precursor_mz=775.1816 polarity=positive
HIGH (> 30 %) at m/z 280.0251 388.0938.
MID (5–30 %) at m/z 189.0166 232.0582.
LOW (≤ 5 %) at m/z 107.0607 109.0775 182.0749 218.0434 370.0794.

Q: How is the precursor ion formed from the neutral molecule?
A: [2M+H]+
Q: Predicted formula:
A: C16H16F3N3O3S
Q: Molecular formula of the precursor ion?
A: C32H33F6N6O6S2+
Q: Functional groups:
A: amide; benzene ring; pyrazole; trifluoromethyl
Q: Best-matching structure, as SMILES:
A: Cn1cc(C2CS(=O)CCN2C(=O)c2ccc(OC(F)(F)F)cc2)cn1
Q: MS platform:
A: Bruker timsTOF Pro 2
Q: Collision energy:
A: 40 eV
Q: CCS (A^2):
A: 267.4
